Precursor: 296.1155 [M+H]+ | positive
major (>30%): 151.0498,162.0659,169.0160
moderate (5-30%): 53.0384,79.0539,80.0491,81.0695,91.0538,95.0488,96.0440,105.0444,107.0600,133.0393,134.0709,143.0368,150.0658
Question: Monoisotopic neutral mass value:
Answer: 295.1088
Question: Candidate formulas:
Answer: C12H14FN5O3 (+0.5 ppm), C14H18ClN3O2 (-1.8 ppm), C12H22FNO2S2 (+2.1 ppm), C7H14F5N5O2 (+4.9 ppm); 15 CHNOPSFCl formulas within 5 ppm
Question: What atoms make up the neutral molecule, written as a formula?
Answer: C14H18ClN3O2
Question: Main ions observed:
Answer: 169.0160 C7H6ClN2O+; 162.0659 C8H8N3O+; 105.0444 C6H5N2+
Question: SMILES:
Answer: Cc1c(Cl)cncc1NC(=O)N1CCC12CCOCC2
Question: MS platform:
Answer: Orbitrap ID-X
Question: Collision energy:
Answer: 60% (normalized)
